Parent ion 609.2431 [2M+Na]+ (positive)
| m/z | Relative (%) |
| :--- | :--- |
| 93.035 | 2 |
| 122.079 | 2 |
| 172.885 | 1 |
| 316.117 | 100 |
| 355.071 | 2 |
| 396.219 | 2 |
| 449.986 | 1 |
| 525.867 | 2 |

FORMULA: C15H19NO5
PRECURSOR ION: C30H38N2NaO10+
RDBE: 7
GROUPS: carboxylic acid, amide, methoxy, benzene ring, pyrrolidine
SMILES: COc1cccc(OC)c1CC(=O)N1CCC(C(=O)O)C1
INSTRUMENT: Bruker timsTOF Pro 2
COLLISION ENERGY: 40 eV
CCS: 280.5
